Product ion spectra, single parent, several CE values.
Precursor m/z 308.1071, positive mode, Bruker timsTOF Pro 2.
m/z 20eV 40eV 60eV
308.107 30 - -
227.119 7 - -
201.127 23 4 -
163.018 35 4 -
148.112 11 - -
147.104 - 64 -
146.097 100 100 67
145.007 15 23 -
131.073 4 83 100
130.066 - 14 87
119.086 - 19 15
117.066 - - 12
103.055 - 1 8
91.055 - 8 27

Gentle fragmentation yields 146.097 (C10H12N+) as the main ion, while stronger fragmentation makes 131.073 (C9H9N+) the main ion.
ADDUCT: [M+H]+
FRAGMENTS: 148.112 C10H14N+, 147.104 C10H13N+, 146.097 C10H12N+, 145.007 C4H5N2O2S+, 131.073 C9H9N+, 130.066 C9H8N+, 119.086 C9H11+, 91.055 C7H7+
FORMULA: C14H17N3O3S
SMILES: Cc1cc2c(cc1C)N(S(=O)(=O)c1c(N)noc1C)CC2
NAME: 4-[(5,6-dimethyl-2,3-dihydro-1H-indol-1-yl)sulfonyl]-5-methyl-1,2-oxazol-3-amine
